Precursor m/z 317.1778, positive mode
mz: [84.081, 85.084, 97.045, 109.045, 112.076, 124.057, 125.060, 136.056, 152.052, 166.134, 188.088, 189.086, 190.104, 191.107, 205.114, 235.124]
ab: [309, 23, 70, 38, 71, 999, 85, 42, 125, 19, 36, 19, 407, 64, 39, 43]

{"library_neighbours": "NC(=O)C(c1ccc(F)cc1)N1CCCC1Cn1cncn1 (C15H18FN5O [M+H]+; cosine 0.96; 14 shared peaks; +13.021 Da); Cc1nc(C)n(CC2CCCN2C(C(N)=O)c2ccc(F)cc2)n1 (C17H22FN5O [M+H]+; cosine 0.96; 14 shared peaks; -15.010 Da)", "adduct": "[M+H]+", "neutral_mass": "316.1699", "formula": "C17H21FN4O", "precursor_ion": "C17H22FN4O+", "smiles": "Cc1cnn(CC2CCCN2C(C(N)=O)c2ccc(F)cc2)c1", "name": "2-(4-fluorophenyl)-2-{2-[(4-methyl-1H-pyrazol-1-yl)methyl]pyrrolidin-1-yl}acetamide", "instrument": "Bruker timsTOF Pro 2", "collision_energy": "40 eV", "ccs": "171.8"}
